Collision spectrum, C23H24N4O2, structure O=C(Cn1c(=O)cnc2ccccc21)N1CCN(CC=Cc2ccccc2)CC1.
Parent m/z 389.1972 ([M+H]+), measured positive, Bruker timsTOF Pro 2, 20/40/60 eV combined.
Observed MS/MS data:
**big peaks [>30%]** 117.070
**mid-size peaks [5-30%]** 91.055	115.055	389.198
**small peaks [<5%]** 131.061	159.056	187.051	203.154
CCS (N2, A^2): 196.5
